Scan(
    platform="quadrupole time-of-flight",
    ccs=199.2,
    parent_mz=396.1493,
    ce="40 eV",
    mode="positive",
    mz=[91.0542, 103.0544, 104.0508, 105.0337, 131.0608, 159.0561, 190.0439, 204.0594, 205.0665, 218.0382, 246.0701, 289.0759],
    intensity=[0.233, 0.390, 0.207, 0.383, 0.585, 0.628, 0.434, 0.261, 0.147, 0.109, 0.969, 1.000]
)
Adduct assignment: [M+H]+
Neutral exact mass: 395.1416
What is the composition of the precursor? C20H22N5O2S+
Assign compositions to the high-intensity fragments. 289.0759 C13H13N4O2S+; 246.0701 C12H12N3OS+; 159.0561 C9H7N2O+
Peak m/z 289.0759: C13H13N4O2S+
Lost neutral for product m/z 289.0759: C7H9N
Peaks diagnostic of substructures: 91.0542 = benzyl/tropylium
Proposed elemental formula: C20H21N5O2S
How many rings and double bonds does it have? 13
What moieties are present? amide; imide; urea; thioether; benzene ring
Structure, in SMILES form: CCn1c(SCC(=O)NC(=O)NCc2ccccc2)nnc1-c1ccccc1
